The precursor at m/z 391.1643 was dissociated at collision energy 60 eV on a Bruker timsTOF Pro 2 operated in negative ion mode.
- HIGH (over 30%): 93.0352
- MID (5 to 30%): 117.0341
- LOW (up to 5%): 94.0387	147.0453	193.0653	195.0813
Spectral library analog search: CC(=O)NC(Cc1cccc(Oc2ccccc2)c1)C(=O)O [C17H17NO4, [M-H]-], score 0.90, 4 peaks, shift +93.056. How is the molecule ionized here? [M-H]-. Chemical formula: C23H24N2O4. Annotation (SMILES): CCC(=O)N1CCC(NC(=O)c2oc3ccccc3c2COc2ccccc2)C1. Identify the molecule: 3-(phenoxymethyl)-N-(1-propanoylpyrrolidin-3-yl)-1-benzofuran-2-carboxamide.
